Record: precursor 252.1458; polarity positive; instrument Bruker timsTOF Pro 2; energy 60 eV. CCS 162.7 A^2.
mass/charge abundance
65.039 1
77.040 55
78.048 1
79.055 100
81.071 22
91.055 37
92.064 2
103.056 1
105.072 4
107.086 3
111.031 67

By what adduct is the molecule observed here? [M+H]+. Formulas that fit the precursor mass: C11H17N5O2 (+1.2 ppm), C8H18FN5O3 (-3.4 ppm), C10H22ClN3O2 (-6.1 ppm), C10H21NO6 (+6.5 ppm); 7 CHNOPSFCl formulas within 10 ppm. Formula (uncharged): C11H17N5O2. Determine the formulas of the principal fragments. 111.031 C3H3N4O+; 91.055 C7H7+; 81.071 C6H9+; 79.055 C6H7+; 77.040 C6H5+. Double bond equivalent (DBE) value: 6. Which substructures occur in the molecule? amide. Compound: 4-(3-cyclopentylpropanamido)-1H-1,2,3-triazole-5-carboxamide. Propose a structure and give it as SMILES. NC(=O)c1n[nH]nc1NC(=O)CCC1CCCC1.
